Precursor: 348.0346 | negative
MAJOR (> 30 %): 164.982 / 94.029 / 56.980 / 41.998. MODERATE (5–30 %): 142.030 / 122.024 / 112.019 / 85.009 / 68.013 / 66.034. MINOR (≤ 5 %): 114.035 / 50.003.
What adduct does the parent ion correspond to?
[M-H]-
Mass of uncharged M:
349.0418
Predicted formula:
C14H14F3NO2S2
Informative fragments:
41.998 = cyanate
Structural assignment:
O=C(CCC(F)(F)F)NCC(O)c1ccc(-c2ccsc2)s1
Which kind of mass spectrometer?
Orbitrap ID-X
Energy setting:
NCE 60%
